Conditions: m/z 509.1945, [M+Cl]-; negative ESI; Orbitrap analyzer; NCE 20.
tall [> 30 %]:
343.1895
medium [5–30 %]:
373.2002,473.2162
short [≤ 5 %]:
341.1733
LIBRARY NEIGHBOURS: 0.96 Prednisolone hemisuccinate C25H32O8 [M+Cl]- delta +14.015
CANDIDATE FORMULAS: C26H34O8 (-0.6 ppm), C22H30F4N4O3 (-0.6 ppm), C21H38Cl2F2N2O3 (+4.9 ppm); 97 CHNOPSFCl formulas within 5 ppm
FORMULA: C26H34O8
FRAGMENTS: 473.2162 C26H33O8-
CLASS: Pregnane steroids
GROUPS: carboxylic acid; ester; ketone; alcohol; steroid-type tetracycle
NAME: Methylprednisolone hemisuccinate
SMILES: C12=CC(=O)C=CC1(C)C1C(O)CC3(C)C(CCC3(O)C(=O)COC(=O)CCC(=O)O)C1CC2C
